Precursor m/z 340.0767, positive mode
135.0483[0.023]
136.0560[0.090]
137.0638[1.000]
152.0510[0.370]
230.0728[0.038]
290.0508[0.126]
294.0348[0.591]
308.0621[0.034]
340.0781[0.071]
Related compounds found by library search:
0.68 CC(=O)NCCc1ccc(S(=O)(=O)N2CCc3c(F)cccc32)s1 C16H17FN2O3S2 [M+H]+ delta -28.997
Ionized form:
[M+H]+
Assigned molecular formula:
C14H14FN3O4S
For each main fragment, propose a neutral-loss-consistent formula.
294.0348 C12H9FN3O3S+; 136.0560 C8H7FN+
Structure, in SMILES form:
S(=O)(=O)(c1[nH]ncc1C(=O)OCC)N1CCc2c(F)cccc21
MS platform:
Bruker timsTOF Pro 2
Collision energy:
20 eV
CCS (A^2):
171.0
